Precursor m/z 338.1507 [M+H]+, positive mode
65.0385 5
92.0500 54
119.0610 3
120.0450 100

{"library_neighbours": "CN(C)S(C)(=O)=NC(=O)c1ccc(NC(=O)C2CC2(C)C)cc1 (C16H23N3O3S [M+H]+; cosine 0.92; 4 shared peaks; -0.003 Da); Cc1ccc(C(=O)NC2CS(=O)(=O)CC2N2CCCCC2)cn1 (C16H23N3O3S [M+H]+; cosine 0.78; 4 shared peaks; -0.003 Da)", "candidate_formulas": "C12H19N9OS (+0.3 ppm), C19H19N3O3 (+2.3 ppm), C13H24ClN3O5 (+8.8 ppm); 49 CHNOPSFCl formulas within 10 ppm", "formula": "C19H19N3O3", "fragments": "120.0450 C7H6NO+, 92.0500 C6H6N+", "name": "N-[4-(3-oxo-1,2,3,4-tetrahydroquinoxaline-1-carbonyl)phenyl]butanamide", "smiles": "CCCC(=O)Nc1ccc(C(=O)N2CC(=O)Nc3ccccc32)cc1", "instrument": "Bruker timsTOF Pro 2", "collision_energy": "60 eV", "ccs": "187.5"}
